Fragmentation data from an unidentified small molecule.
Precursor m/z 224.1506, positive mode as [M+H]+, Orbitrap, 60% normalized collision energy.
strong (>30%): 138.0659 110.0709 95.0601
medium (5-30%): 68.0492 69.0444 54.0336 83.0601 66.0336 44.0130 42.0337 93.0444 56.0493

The [M+H]+ assignment implies a neutral mass of 224.1506 - 1.0073 = 223.1433 Da.
C10H17N5O is the only composition matching at 5 ppm (delta +0.1 ppm, RDBE 5).
With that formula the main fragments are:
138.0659 C6H8N3O+, loss of C4H10N2
110.0709 C5H8N3+, loss of C5H10N2O
95.0601 C5H7N2+, loss of C5H11N3O
83.0601 C4H7N2+, loss of C6H11N3O
69.0444 C3H5N2+, loss of C7H13N3O
68.0492 C4H6N+, loss of C6H12N4O
54.0336 C3H4N+, loss of C7H14N4O
Possible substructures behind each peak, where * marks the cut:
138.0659 *Cc1cn(C)nc1C(N)=O
95.0601 *Cc1cn(C)nc1*
83.0601 *N1CCC(N)C1
68.0492 *C1CCN(*)C1
The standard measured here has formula C10H17N5O and structure Cn1cc(CN2CCC(N)C2)c(C(N)=O)n1.
